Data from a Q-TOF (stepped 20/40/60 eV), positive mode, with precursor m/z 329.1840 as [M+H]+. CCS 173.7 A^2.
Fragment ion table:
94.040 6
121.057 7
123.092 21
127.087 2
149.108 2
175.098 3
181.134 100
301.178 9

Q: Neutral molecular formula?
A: C15H20N8O
Q: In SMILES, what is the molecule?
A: COCCn1ccnc1C1N(c2nccn3nnnc23)CC1(C)C
